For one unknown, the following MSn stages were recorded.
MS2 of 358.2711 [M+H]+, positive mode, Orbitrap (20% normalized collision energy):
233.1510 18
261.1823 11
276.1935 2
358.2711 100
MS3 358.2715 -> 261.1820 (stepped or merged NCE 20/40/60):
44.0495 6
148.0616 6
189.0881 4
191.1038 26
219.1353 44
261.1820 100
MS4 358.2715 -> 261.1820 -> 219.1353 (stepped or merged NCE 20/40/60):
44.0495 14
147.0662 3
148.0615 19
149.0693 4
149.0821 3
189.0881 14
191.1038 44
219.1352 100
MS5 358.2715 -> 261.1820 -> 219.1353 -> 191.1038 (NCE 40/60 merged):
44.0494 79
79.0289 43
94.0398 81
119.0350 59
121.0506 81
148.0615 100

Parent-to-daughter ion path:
C19H32N7+ -(C6H11N)-> C13H21N6+ -(C3H6)-> C10H15N6+ -(C2H4)-> C8H11N6+
{"formula": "C19H31N7", "smiles": "CC(C)Nc1nc(N2CCN(C3CCCCC3)CC2)nc2c1cnn2C", "name": "6-(4-CYCLOHEXYLPIPERAZIN-1-YL)-1-METHYL-N-(PROPAN-2-YL)-1H-PYRAZOLO[3,4-D]PYRIMIDIN-4-AMINE"}
